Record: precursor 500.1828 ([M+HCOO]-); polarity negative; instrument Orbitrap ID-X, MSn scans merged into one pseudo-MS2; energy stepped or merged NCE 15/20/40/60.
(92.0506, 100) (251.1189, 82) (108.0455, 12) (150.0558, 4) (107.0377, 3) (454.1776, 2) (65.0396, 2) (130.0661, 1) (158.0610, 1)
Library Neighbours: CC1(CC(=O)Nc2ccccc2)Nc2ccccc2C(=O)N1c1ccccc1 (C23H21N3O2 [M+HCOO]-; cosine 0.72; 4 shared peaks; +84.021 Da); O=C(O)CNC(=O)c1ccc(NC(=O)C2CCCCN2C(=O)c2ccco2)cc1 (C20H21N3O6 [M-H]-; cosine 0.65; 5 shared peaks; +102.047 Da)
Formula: C27H25N3O4
Precursor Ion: C28H26N3O6-
Smiles: CC(=O)N1CC(C(=O)N2c3ccccc3CCC2C(=O)Nc2ccccc2)Oc2ccccc21
Name: 1-(4-acetyl-3,4-dihydro-2H-1,4-benzoxazine-2-carbonyl)-N-phenyl-1,2,3,4-tetrahydroquinoline-2-carboxamide
